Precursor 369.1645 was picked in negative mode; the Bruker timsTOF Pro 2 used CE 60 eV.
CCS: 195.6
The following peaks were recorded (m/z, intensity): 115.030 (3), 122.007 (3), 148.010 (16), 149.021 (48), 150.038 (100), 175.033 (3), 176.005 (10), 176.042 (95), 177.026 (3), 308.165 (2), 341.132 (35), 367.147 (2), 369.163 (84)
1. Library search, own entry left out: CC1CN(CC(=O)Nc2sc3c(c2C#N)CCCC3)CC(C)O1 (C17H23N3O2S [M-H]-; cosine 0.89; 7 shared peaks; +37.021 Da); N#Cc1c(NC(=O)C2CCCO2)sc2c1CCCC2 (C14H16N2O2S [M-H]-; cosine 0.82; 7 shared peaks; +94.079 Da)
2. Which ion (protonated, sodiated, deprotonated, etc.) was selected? [M-H]-
3. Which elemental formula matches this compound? C21H26N2O2S
4. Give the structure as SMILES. C12(O)CC3CC(C1)CC(CC(=O)Nc1sc4c(c1C#N)CCCC4)(C3)C2
